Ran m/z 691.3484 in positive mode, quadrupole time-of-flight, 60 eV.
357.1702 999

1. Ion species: [2M+Na]+
2. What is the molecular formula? C20H22N4O
3. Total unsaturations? 12
